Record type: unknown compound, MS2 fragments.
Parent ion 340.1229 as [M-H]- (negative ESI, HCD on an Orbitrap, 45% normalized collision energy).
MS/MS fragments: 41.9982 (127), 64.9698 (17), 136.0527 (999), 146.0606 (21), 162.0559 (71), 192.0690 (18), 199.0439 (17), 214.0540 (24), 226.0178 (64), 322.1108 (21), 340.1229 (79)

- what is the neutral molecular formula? C16H23NO5S
- In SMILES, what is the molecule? COc1ccc(S(=O)(=O)NC(=O)C2CCCOCC2)c(C)c1C
